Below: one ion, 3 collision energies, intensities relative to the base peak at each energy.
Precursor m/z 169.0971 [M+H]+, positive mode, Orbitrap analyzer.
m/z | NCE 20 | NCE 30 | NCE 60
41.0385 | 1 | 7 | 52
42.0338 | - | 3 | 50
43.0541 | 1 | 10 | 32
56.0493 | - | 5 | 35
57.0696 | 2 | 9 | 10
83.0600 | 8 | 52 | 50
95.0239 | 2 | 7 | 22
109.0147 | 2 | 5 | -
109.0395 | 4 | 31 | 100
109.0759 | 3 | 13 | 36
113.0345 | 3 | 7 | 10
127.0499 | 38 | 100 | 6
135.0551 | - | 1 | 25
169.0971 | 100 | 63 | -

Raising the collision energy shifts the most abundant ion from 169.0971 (C8H13N2O2+) to 109.0395 (C5H5N2O+).
- Which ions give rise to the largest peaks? 135.0551 C7H7N2O+; 127.0499 C5H7N2O2+; 113.0345 C4H5N2O2+; 109.0759 C6H9N2+; 109.0395 C5H5N2O+; 95.0239 C4H3N2O+; 83.0600 C4H7N2+; 43.0541 C3H7+
- From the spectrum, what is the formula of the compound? C8H12N2O2
- Best-matching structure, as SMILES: O=C(O)c1cn(C)nc1C(C)C
